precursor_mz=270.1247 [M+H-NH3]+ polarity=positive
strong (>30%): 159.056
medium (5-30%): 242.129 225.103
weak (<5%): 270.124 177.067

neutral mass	286.1430
formula	C15H18N4O2
fragments	242.129 C14H16N3O+; 225.103 C14H13N2O+; 159.056 C9H7N2O+
name	1-(5-methyl-2H-indazole-7-carbonyl)piperidine-2-carboxamide
smiles	n1[nH]cc2cc(C)cc(C(=O)N3CCCCC3C(N)=O)c12
instrument	Bruker timsTOF Pro 2
collision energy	20 eV
ccs	163.8
